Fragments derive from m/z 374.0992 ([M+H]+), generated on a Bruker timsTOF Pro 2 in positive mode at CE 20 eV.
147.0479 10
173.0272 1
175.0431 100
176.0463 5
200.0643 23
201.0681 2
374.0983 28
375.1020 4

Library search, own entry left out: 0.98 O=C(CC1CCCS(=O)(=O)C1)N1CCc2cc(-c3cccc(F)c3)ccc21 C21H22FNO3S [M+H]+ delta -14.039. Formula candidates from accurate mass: C17H21ClFNO3S (+1.2 ppm), C15H23ClF3NS2 (+1.8 ppm), C8H17F5N5O4P (-5.1 ppm), C10H15F4N7O2S (-6.7 ppm); 123 CHNOPSFCl formulas within 10 ppm. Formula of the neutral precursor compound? C17H21ClFNO3S. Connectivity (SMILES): Cc1c(F)cc(Cl)c2c1CCCN2C(=O)CC1CCCS(=O)(=O)C1.
